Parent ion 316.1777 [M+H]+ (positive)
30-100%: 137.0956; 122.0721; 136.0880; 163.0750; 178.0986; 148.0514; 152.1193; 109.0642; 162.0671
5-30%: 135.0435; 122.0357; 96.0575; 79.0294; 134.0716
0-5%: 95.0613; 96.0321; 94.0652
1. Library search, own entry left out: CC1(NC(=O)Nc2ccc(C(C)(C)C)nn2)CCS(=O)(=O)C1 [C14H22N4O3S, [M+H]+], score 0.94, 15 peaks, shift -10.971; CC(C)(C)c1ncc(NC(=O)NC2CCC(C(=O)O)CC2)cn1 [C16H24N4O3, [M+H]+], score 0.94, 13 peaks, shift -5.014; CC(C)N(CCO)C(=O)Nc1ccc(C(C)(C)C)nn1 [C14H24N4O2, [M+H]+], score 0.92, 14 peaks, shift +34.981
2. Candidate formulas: C13H22FN5O3 (-0.8 ppm), C14H26N3O3P (-2.4 ppm), C16H21N5O2 (+2.9 ppm), C11H27FN3O4P (-6.0 ppm), C21H21N3 (-9.9 ppm); 24 CHNOPSFCl formulas within 10 ppm
3. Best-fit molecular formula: C16H21N5O2
4. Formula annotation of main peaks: 178.0986 C9H12N3O+, 152.1193 C8H14N3+, 148.0514 C7H6N3O+, 136.0880 C7H10N3+, 122.0721 C6H8N3+
5. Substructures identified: urea
6. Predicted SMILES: Cc1noc(C2CC2)c1NC(=O)Nc1ccc(C(C)(C)C)nn1
7. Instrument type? Bruker timsTOF Pro 2
8. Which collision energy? 60 eV
9. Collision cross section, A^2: 183.9
